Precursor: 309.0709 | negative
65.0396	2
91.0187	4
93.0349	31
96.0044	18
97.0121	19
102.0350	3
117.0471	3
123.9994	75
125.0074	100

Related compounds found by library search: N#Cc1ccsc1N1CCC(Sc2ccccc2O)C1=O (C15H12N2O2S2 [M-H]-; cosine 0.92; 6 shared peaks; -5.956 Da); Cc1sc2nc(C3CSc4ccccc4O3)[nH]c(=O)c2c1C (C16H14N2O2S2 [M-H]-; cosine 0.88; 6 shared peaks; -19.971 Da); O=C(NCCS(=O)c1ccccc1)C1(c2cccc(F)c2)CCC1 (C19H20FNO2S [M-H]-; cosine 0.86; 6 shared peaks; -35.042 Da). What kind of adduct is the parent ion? [M-H]-. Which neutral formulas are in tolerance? C25H10 (-0.2 ppm), C17H14N2O2S (+1.9 ppm), C15H19O3PS (-3.5 ppm), C9H12F6N2O3 (+9.6 ppm); 67 CHNOPSFCl formulas within 10 ppm. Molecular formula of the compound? C17H14N2O2S. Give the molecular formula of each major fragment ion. 125.0074 C6H5OS-; 123.9994 C6H4OS-; 102.0350 C7H4N-; 97.0121 C5H5S-; 96.0044 C5H4S-; 93.0349 C6H5O-; 91.0187 C6H3O-. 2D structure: N#Cc1ccc(N2CCC(Sc3ccccc3O)C2=O)cc1. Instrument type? Bruker timsTOF Pro 2. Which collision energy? 60 eV. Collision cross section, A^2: 170.3.
